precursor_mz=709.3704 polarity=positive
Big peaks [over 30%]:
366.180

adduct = [2M+Na]+
neutral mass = 343.1896
formula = C19H25N3O3
instrument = Bruker timsTOF Pro 2
collision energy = 40 eV
ccs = 262.9
